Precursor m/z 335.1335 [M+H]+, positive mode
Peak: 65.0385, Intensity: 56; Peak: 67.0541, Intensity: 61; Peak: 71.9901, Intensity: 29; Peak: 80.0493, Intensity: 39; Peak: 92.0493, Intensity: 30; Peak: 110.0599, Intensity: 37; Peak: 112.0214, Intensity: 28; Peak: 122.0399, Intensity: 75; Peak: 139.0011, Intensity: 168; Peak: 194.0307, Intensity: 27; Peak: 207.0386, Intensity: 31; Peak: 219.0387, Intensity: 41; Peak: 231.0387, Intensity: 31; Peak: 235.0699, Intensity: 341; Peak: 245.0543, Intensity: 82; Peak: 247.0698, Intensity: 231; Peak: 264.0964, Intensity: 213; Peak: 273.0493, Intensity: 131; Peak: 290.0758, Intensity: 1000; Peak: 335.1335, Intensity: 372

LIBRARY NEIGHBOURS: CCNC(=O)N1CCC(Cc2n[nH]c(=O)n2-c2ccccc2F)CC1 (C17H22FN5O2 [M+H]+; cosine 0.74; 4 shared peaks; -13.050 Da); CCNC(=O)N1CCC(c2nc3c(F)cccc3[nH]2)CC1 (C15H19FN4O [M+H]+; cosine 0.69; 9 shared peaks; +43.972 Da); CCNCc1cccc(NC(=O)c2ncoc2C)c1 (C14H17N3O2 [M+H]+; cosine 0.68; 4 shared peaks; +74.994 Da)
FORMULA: C16H19FN4OS
SMILES: CCNC(=O)N1CCCC(c2nnc(-c3ccccc3F)s2)C1
INSTRUMENT: Orbitrap ID-X, MSn scans merged into one pseudo-MS2
COLLISION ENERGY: stepped or merged NCE 20/30/40/60
